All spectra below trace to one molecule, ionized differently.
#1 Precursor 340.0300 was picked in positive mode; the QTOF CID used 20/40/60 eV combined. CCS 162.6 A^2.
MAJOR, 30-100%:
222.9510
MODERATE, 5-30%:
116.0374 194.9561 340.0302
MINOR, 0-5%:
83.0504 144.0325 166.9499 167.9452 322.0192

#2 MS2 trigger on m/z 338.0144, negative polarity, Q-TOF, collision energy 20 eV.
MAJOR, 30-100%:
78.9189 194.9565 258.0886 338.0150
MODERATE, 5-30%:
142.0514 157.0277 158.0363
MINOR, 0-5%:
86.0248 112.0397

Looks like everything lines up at 339.0227 from 340.0300 as [M+H]+, 339.0217 from 338.0144 as [M-H]- neutral.
formula: C13H14BrN3O3
fragments: from the [M+H]+ precursor, 222.9510 C8H4BrN2O+; 194.9561 C7H4BrN2+; 116.0374 C7H4N2+
smiles: O=C(NC1CCOCC1O)c1cnn2cccc(Br)c12
name: rac-4-bromo-N-[(3R,4S)-3-hydroxyoxan-4-yl]pyrazolo[1,5-a]pyridine-3-carboxamide
